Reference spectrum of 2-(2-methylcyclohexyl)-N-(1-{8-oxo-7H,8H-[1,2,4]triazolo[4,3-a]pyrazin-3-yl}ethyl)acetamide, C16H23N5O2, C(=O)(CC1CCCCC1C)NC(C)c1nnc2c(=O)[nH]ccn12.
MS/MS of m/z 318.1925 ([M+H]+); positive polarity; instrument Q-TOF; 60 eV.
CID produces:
69.0701 -> 2
82.0405 -> 29
95.0860 -> 4
110.0352 -> 6
137.0461 -> 100
CCS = 182.9
